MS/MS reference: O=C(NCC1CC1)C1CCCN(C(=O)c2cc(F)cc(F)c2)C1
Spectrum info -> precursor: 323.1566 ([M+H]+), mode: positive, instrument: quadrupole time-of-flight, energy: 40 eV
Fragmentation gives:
141.0153 100 C7H3F2O+
113.0204 9 C6H3F2+
224.0888 8 C12H12F2NO+
170.0421 2 C8H6F2NO+
